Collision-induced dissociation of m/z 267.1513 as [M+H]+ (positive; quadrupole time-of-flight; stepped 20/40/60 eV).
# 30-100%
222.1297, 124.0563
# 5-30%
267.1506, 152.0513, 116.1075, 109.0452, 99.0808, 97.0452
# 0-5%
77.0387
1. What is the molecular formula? C14H19FN2O2
2. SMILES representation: CC(NC(C(N)=O)c1ccc(F)cc1)C1CCCO1
